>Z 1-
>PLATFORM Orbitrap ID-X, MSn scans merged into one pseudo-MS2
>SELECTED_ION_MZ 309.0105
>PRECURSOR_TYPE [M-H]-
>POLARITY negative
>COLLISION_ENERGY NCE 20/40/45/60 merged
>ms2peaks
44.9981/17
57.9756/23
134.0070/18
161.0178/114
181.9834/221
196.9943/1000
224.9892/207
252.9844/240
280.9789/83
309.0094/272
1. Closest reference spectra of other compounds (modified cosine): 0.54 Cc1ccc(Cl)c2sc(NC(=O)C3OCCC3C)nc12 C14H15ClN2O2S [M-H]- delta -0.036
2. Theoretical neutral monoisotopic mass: 310.0179
3. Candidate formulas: C13H11ClN2O3S (-0.4 ppm), C11H5ClF2N6O (-1.2 ppm), C16H4F2N2O3 (-3.9 ppm); 49 CHNOPSFCl formulas within 5 ppm
4. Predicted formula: C13H11ClN2O3S
5. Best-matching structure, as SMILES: Cc1ccc(Cl)c2sc(NC(=O)C3=COCCO3)nc12
